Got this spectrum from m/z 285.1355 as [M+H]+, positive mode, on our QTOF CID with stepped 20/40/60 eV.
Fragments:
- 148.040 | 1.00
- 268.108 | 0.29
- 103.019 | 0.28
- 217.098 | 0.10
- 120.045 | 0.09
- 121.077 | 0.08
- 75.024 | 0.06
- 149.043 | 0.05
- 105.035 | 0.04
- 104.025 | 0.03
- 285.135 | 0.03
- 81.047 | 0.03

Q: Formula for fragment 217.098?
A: C12H13N2O2+
Q: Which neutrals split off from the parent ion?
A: H3N (ammonia) to 268.108
Q: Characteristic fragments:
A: 105.035 = benzoyl
Q: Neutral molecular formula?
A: C15H16N4O2
Q: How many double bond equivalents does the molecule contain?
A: 10
Q: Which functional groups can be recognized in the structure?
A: amide; benzene ring; pyrrolidine; pyrazole
Q: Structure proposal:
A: C(N)(=O)c1ccc(C(=O)N2CCCC2c2cn[nH]c2)cc1
